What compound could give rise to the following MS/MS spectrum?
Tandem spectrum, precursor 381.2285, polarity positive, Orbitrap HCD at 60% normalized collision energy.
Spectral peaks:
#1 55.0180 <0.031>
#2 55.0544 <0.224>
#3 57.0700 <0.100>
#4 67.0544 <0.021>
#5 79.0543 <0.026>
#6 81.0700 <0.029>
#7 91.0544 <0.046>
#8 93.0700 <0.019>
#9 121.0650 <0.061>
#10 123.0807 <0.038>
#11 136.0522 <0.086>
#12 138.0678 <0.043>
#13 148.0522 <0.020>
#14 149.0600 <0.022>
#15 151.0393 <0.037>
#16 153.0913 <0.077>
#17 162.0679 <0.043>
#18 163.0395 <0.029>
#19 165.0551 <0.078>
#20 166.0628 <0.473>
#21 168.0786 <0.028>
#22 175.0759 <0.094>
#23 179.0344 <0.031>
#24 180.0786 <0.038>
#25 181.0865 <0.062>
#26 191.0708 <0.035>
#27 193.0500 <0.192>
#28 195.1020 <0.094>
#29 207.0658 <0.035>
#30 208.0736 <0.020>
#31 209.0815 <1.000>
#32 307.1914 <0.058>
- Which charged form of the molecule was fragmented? [M+H]+
- MolecularFormula: C21H32O6
- Structure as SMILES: CCCCCCCC(=O)c1cc(OC)c(OC)c(OC)c1CC(=O)OCC
